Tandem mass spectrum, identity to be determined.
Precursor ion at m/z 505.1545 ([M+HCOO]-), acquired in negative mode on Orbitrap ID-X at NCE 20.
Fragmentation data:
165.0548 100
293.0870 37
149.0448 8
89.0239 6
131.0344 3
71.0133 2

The [M+HCOO]- assignment implies a neutral mass of 505.1545 - 44.9982 = 460.1563 Da.
We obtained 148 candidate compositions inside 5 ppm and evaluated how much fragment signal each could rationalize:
C17H28N6O5S2 +0.1 ppm, 100%
C19H31F3O5S2 -0.4 ppm, 100%
C13H25FN6O11 -0.5 ppm, 100%
C17H20N10O6 -0.9 ppm, 100%
C20H28O12 -3.9 ppm, 100%
Fragment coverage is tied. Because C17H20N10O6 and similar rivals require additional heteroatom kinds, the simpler C20H28O12 is chosen (-3.9 ppm; RDBE 7).
Reading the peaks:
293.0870 C11H17O9-, loss of C10H12O5
165.0548 C9H9O3-, loss of C12H20O11
149.0448 C5H9O5-, loss of C16H20O9
89.0239 C3H5O3-, loss of C18H24O11
Pieces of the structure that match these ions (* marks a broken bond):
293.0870 *C1OC(COC2OCC(O)C(O)C2O)C(O)C(O)C1O
165.0548 *Oc1cc(OC)ccc1C(C)=O
149.0448 *OC1OCC(O)C(O)C1O
Thus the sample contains Paeonolide (C20H28O12), drawn as COc1ccc(C(C)=O)c(OC2OC(COC3OCC(O)C(O)C3O)C(O)C(O)C2O)c1.
What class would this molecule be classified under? Organic oxygen compounds / Organooxygen compounds
